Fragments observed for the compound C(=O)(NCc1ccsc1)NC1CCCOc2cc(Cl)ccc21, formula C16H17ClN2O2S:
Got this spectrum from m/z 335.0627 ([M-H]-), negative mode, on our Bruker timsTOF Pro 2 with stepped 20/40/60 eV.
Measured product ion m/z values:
112.023 : 100; 126.995 : 99; 138.001 : 24; 154.006 : 67; 179.050 : 4; 196.054 : 77; 335.062 : 26
Ion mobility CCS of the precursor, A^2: 179.6
